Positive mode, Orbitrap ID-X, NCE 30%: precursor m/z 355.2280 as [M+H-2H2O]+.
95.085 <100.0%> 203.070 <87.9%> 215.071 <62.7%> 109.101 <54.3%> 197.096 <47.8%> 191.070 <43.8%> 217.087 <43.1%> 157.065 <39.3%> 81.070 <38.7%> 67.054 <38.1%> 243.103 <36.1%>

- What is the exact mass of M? 390.2406
- Formula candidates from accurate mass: C16H34N6O3S (+1.4 ppm), C19H30F4N4 (+3.1 ppm), C23H34O5 (+3.1 ppm), C23H35ClN2O (-5.0 ppm); 21 CHNOPSFCl formulas within 5 ppm
- What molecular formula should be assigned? C23H34O5
- Formula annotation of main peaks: 217.087 C13H13O3+, 215.071 C13H11O3+, 203.070 C12H11O3+, 197.096 C14H13O+, 191.070 C11H11O3+, 157.065 C11H9O+, 109.101 C8H13+, 95.085 C7H11+
- Any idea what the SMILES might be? OC1CC2Cc3c(cccc3OCC(=O)O)CC2C1CCC(O)CCCCC
- Name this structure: Treprostinil
